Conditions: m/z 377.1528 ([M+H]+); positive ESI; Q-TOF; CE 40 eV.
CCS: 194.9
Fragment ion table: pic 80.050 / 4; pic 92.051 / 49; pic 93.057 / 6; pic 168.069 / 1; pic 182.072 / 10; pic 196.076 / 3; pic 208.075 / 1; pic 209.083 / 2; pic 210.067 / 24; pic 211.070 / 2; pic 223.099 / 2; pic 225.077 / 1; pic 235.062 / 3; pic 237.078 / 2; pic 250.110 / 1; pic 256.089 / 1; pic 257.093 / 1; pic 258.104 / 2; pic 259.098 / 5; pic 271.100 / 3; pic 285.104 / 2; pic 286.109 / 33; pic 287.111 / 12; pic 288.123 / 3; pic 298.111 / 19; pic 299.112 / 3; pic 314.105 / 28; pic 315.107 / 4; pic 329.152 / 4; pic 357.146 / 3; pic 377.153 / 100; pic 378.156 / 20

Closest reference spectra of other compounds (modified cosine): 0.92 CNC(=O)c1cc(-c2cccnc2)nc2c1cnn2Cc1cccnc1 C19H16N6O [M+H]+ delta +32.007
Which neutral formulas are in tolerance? C20H17FN6O (+2.0 ppm), C12H18F6N6O (+2.4 ppm), C12H24ClF3N6S (+8.4 ppm), C14H21F5N2O4 (+9.0 ppm); 106 CHNOPSFCl formulas within 10 ppm
What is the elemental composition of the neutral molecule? C20H17FN6O
Which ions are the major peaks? 314.105 C18H12N5O+, 298.111 C15H13FN5O+, 286.109 C17H12N5+, 92.051 C3H7FNO+
Unsaturation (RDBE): 15
Please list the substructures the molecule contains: amide; pyridine; pyrazole
Molecular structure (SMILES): O=C(NCCF)c1cc(-c2cccnc2)nc2c1cnn2Cc1cccnc1
What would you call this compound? N-(2-fluoroethyl)-6-(pyridin-3-yl)-1-[(pyridin-3-yl)methyl]-1H-pyrazolo[3,4-b]pyridine-4-carboxamide
